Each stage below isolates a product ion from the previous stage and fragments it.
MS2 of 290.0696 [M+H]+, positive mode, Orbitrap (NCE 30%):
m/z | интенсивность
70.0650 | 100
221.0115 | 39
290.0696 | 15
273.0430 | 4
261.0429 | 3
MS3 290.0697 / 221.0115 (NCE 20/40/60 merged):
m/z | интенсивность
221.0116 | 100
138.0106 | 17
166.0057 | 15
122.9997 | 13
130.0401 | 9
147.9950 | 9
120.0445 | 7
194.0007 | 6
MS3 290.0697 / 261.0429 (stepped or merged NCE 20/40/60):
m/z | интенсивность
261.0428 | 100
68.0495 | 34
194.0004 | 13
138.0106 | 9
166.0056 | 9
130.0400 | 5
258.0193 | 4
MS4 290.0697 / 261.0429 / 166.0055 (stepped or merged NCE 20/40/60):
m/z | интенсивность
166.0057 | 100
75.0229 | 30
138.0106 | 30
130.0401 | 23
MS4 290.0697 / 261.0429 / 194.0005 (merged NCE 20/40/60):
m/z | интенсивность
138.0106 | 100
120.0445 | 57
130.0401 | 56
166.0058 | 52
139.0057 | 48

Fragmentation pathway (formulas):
C14H13ClN3O2+, minus C4H7N gives C10H6ClN2O2+
C14H13ClN3O2+, minus CH3N gives C13H10ClN2O2+
Formula: C14H12ClN3O2
Class: Benzofurans
Smiles: O=c1nc(C2CCCN2)[nH]c2c1oc1ccc(Cl)cc12
